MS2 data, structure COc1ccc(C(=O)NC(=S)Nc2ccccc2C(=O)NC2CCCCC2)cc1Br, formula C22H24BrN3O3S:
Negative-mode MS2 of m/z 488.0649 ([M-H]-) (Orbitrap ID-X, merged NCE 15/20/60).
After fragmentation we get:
57.9750 | 32%; 78.9180 | 22%; 177.0113 | 46%; 227.9647 | 6%; 259.0889 | 100%.
